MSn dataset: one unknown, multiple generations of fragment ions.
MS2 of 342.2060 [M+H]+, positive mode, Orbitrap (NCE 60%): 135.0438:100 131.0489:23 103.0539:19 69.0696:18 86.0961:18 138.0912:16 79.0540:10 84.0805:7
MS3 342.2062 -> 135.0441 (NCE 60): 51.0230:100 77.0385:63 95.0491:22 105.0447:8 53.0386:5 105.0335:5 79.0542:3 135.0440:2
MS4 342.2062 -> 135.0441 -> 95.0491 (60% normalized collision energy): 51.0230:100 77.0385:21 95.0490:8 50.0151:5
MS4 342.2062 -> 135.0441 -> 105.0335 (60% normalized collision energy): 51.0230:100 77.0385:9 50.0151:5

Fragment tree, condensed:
C21H28NO3+ -(C13H21NO)-> C8H7O2+ -(C2O)-> C6H7O+
C21H28NO3+ -(C13H21NO)-> C8H7O2+ -(CH2O)-> C7H5O+
Formula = C21H27NO3
Class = Organoheterocyclic compounds / Benzodioxoles
Np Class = Alkaloids; Lysine alkaloids
Smiles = O=C(C=CCCCCC=Cc1ccc2c(c1)OCO2)N1CCCCC1
Name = Pipernonaline
Main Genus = Piper
